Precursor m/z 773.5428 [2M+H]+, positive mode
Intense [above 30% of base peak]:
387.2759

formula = C22H34N4O2
fragments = 387.2759 C22H35N4O2+
instrument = Bruker timsTOF Pro 2
collision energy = 20 eV
ccs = 285.5
